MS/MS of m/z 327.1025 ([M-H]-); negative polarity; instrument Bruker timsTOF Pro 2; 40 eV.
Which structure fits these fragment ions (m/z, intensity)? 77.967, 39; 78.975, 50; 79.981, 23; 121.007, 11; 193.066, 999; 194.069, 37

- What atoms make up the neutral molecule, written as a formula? C14H20N2O5S
- What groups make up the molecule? carboxylic acid; sulfonamide; benzene ring; morpholine
- Predicted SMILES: CC1(C)CN(S(=O)(=O)NCc2ccc(C(=O)O)cc2)CCO1
